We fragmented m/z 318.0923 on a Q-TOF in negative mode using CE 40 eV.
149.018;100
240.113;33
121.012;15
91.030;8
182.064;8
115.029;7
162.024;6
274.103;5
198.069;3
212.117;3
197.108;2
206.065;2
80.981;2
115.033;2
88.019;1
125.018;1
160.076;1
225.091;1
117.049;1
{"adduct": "[M-H]-", "candidate_formulas": "C15H17N3O3S (+1.6 ppm), C12H15F6NO2 (-3.5 ppm), C7H22ClN7OS2 (-6.3 ppm); 59 CHNOPSFCl formulas within 10 ppm", "formula": "C15H17N3O3S", "groups": "carboxylic acid, amide, piperidine, thiophene, pyrazole", "smiles": "C1CC(C)CC(C(=O)O)N1C(=O)c1ccc(-c2cc[nH]n2)s1"}
